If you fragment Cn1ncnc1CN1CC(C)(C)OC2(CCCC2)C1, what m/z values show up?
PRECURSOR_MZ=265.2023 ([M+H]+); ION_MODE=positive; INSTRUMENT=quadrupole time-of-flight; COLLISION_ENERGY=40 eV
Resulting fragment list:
#1 '182.155' '100'
#2 '152.144' '27'
#3 '84.056' '19'
#4 '98.097' '18'
#5 '84.081' '16'
#6 '81.070' '14'
#7 '110.097' '6'
#8 '72.081' '5'
#9 '79.055' '4'
#10 '96.056' '3'
#11 '124.113' '3'
